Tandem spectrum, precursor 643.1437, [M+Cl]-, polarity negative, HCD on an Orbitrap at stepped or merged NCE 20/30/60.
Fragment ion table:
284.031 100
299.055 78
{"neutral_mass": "608.1741", "formula": "C28H32O15", "precursor_ion": "C28H32ClO15-", "class": "Flavonoid glycosides", "np_class": "Shikimates and Phenylpropanoids; Flavonoids; Flavones", "groups": "phenol, alcohol, methoxy, glycoside, benzene ring", "smiles": "COc1cc(-c2cc(=O)c3c(O)cc(OC4OC(CO)C(O)C(O)C4OC4OC(C)C(O)C(O)C4O)cc3o2)ccc1O", "name": "7-O-[alpha-L-rhamnosyl-(1->2)-beta-D-glucosyl]chrysoeriol", "reported_from": "Morinda morindoides"}
